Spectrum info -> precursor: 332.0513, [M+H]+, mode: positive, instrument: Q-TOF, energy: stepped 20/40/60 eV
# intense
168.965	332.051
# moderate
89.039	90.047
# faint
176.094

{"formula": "C14H14BrN5", "smiles": "CCn1cnc2c(NCc3ccccc3Br)ncnc21"}
